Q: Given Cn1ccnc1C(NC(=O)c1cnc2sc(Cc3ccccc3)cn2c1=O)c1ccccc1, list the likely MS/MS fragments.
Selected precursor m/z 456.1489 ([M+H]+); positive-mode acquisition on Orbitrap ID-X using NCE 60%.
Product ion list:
	103.0540: 6
	130.0650: 28
	144.0807: 4
	170.0840: 9 <C11H10N2+>
	171.0918: 100 <C11H11N2+>
	219.0593: 5
	287.0503: 3
